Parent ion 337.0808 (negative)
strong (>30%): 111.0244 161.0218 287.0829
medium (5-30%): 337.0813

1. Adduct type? [M-H]-
2. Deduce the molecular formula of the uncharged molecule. C16H13F3N2O3
3. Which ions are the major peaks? 287.0829 C15H12FN2O3-, 161.0218 C7H4F3O-
4. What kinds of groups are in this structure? amide; benzene ring; pyridine; aryl fluoride
5. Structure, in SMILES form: c1ccc(OC(F)F)c(C(=O)Nc2cnc3c(c2)COCC3)c1F
6. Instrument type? Bruker timsTOF Pro 2
7. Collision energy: 20 eV
8. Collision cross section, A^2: 186.2
